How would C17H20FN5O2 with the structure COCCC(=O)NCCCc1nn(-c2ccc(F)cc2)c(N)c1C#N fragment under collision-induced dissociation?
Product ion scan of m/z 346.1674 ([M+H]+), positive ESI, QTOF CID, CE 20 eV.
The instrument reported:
strong (>30%): 243.1047 [C13H12FN4+] 260.1314 [C13H15FN5+] 346.1682 [C17H21FN5O2+]
medium (5-30%): 314.1412 [C16H17FN5O+]
